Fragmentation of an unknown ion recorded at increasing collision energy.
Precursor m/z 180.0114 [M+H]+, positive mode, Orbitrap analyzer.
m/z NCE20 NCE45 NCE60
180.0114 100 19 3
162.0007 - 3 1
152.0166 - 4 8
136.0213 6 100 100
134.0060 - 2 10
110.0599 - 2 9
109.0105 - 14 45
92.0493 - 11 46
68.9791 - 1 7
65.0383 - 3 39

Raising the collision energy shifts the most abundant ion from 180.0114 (C8H6NO2S+) to 136.0213 (C7H6NS+).
{"formula": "C8H5NO2S", "smiles": "O=C(O)c1cc2cccnc2s1", "name": "thieno[2,3-b]pyridine-2-carboxylic acid"}
